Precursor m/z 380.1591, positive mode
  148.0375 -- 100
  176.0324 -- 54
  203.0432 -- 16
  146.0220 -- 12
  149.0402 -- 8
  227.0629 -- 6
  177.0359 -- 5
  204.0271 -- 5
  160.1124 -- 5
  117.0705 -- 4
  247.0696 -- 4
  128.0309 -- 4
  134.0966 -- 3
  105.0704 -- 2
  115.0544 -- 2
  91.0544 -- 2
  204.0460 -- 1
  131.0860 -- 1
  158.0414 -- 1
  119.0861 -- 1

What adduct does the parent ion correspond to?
[M+H]+
What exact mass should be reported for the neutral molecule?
379.1508
Which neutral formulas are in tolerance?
C19H20F3N3O2 (+2.8 ppm), C10H27Cl2N7O4 (+4.4 ppm), C15H26ClF4NO3 (-5.0 ppm), C25H18FN3 (+8.8 ppm); 95 CHNOPSFCl formulas within 10 ppm
Q: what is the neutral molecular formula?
C19H20F3N3O2
Tentative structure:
O=C(Cn1cc(C(F)(F)F)ccc1=O)NCCN1CCc2ccccc2C1
MS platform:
Bruker timsTOF Pro 2
Collision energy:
60 eV
Collision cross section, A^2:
179.1
